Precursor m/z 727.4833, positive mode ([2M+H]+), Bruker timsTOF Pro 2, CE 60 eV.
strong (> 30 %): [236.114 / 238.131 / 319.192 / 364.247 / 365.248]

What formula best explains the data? C17H29N7O2
Can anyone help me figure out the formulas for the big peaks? 364.247 C17H30N7O2+
Enter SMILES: COC1CN(c2ccnc(N)n2)CC1NC1CCN(C(=O)N(C)C)CC1
